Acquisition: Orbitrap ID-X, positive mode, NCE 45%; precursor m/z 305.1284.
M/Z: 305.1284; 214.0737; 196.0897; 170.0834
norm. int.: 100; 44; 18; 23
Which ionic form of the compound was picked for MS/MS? [M+H-H2O]+. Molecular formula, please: C19H18N2O3. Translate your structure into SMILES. Cn1ccnc1CC(O)(c1ccccc1)c1ccc2c(c1)OCO2.
